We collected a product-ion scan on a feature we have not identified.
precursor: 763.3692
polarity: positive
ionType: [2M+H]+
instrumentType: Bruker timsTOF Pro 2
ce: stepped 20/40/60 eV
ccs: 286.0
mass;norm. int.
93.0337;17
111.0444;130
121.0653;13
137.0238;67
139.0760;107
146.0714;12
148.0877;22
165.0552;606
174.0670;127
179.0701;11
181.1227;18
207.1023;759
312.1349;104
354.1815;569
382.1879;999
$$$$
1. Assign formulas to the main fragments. 382.1879 C20H24N5O3+, 207.1023 C12H15O3+, 165.0552 C9H9O3+, 139.0760 C8H11O2+
2. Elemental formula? C20H23N5O3
3. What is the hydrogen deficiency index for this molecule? 12
4. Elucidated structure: CCCOc1ccc(C(=O)Nc2cc(-n3cnnn3)ccc2C)cc1OCC
